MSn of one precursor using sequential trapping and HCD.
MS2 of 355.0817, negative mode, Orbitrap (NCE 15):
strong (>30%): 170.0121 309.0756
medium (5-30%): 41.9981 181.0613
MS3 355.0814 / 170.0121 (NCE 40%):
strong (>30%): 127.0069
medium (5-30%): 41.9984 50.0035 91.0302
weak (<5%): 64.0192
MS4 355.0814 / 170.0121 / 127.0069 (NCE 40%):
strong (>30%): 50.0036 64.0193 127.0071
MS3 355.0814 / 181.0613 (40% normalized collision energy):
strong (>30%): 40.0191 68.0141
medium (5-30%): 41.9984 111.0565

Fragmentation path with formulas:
C14H16ClN4O5-, minus C8H11NO4 gives C6H5ClN3O-, minus CHNO gives C5H4ClN2-
C14H16ClN4O5-, minus C6H7ClN2O2 gives C8H9N2O3-
Question: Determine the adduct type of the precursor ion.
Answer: [M+HCOO]-
Question: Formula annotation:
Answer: C13H15ClN4O3
Question: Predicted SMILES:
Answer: CC(C)N1C(=O)CC(NC(=O)Nc2cncc(Cl)c2)C1=O
